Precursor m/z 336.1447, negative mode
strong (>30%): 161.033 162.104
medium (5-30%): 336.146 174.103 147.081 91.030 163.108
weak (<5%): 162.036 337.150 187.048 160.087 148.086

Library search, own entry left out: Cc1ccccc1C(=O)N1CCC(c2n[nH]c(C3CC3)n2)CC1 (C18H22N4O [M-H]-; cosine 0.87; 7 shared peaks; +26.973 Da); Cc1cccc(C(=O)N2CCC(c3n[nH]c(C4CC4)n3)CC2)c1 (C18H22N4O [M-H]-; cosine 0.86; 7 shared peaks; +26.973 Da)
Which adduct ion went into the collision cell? [M-H]-
Assigned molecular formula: C16H18F3N5
Assign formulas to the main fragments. 174.103 C10H12N3-; 162.104 C9H12N3-; 161.033 C6H4F3N2-
Give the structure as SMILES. FC(F)(F)c1cccc(N2CCC(c3n[nH]c(C4CC4)n3)CC2)n1
Instrument: Bruker timsTOF Pro 2
Which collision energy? 40 eV
Collision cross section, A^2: 183.9
